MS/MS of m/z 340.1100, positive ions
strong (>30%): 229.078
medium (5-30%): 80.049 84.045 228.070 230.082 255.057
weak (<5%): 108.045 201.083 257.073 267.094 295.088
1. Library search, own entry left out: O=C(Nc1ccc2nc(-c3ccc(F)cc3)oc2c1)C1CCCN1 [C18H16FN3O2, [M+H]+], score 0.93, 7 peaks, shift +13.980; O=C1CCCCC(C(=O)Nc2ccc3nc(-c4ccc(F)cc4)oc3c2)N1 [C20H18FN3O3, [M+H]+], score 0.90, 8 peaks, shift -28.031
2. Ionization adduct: [M+H]+
3. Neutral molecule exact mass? 339.1019
4. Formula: C18H14FN3O3
5. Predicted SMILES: O=C1CCC(C(=O)Nc2ccc3nc(-c4ccc(F)cc4)oc3c2)N1
6. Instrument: Bruker timsTOF Pro 2
7. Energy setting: 40 eV
8. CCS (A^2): 187.4
